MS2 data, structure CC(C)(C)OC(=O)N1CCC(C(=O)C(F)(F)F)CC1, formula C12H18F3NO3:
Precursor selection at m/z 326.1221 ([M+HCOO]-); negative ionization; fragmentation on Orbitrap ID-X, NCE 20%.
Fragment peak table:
m/z|abundance %
44.9978|79
260.1105|5
280.1167|100
